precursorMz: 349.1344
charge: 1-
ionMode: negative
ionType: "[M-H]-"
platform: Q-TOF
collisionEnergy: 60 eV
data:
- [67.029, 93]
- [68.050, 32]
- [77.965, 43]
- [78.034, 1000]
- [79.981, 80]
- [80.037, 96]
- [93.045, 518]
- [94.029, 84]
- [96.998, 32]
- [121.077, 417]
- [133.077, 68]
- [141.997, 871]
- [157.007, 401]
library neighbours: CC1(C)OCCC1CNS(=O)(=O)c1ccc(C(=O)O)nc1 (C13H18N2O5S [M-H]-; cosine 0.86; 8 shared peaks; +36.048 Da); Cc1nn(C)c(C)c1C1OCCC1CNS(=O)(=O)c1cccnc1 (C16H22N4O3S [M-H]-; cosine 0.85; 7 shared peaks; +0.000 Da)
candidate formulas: C16H28ClO4P (+0.9 ppm), C16H22N4O3S (+1.2 ppm), C11H20F2N8OS (-9.2 ppm); 73 CHNOPSFCl formulas within 10 ppm
formula: C16H22N4O3S
precursor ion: C16H21N4O3S-
fragments: 141.997 C5H4NO2S-, 93.045 C5H5N2-, 78.034 C5H4N-
name: N-{[(2R,3S)-2-(1-ethyl-1H-pyrazol-5-yl)oxan-3-yl]methyl}pyridine-3-sulfonamide
smiles: CCn1nccc1C1OCCCC1CNS(=O)(=O)c1cccnc1
